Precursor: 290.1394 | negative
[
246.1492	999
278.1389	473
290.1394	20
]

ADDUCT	[M-H]-
FORMULA	C16H21NO4
SMILES	c1cc(CC(=O)O)cc(C(=O)NC2CCCCC2OC)c1
INSTRUMENT	Orbitrap ID-X
COLLISION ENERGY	NCE 20%
